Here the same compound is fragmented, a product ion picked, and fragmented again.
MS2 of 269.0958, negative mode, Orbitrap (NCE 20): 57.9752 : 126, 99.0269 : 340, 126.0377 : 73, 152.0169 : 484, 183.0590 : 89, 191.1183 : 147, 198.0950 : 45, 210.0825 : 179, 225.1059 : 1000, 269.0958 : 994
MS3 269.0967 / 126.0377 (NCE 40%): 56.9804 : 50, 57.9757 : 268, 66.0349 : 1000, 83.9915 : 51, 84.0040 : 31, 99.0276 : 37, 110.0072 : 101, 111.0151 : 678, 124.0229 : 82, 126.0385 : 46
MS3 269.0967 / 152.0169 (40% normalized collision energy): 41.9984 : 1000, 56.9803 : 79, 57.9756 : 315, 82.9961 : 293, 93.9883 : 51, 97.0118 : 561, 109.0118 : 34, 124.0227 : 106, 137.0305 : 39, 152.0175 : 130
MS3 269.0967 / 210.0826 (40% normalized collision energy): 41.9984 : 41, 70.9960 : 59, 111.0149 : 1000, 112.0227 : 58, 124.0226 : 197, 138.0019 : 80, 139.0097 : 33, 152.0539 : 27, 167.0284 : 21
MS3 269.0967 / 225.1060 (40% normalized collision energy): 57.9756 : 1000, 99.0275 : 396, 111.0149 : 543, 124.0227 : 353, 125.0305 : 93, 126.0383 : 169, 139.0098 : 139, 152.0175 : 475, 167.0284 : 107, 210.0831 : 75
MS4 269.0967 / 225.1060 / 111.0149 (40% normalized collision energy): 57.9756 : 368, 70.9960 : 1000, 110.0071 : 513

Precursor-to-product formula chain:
C12H17N2O3S-, minus C6H9NO3 gives C6H8NS-
C12H17N2O3S-, minus C5H11NO2 gives C7H6NOS-
C12H17N2O3S-, minus C2H3O2 gives C10H14N2OS-
C12H17N2O3S-, minus CO2 gives C11H17N2OS-, minus C6H12NO gives C5H5NS-
ADDUCT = [M-H]-
FORMULA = C12H18N2O3S
SMILES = CCCN(CC(=O)O)C(=O)c1ncsc1C(C)C
